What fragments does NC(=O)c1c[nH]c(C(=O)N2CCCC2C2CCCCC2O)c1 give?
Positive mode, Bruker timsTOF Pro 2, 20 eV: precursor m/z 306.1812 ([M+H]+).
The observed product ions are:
strong (>30%): 288.171 [C16H22N3O2+] 152.144 [C10H18N+]
medium (5-30%): 306.182 [C16H24N3O3+] 170.154 [C10H20NO+] 206.093 [C10H12N3O2+]
weak (<5%): 271.145 [C16H19N2O2+] 135.117 [C10H15+] 245.165 [C15H21N2O+] 137.035 [C6H5N2O2+] 70.066 [C4H8N+]
